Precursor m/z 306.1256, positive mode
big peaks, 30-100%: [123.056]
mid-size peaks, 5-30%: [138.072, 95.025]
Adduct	[M+H]+
Candidate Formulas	C7H18ClF2N7O2 (+1.5 ppm), C15H16FN3O3 (+2.5 ppm), C11H20F4NO2P (+5.1 ppm); 40 CHNOPSFCl formulas within 10 ppm
Formula	C15H16FN3O3
Fragments	138.072 C8H9FN+
Smiles	c1cc(F)ccc1CC(NC(=O)c1cnn(CC)c1)C(=O)O
Instrument	Bruker timsTOF Pro 2
Collision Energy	20 eV
Ccs	166.1
